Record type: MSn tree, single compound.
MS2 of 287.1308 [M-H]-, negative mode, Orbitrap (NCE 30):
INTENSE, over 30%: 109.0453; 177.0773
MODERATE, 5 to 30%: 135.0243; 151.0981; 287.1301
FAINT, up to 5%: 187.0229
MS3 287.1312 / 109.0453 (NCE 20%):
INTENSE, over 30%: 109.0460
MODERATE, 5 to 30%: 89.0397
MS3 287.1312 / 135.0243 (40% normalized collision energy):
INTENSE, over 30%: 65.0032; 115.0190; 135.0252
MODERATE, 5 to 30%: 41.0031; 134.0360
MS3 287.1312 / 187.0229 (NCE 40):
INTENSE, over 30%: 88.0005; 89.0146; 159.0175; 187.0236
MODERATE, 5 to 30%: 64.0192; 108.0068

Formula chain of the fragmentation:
C15H16FN4O-, minus C8H10N4O gives C7H6F-
1. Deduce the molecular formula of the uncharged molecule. C15H17FN4O
2. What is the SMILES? O=C(Cc1cccc(F)c1)Nc1cn[nH]c1C1CCNC1
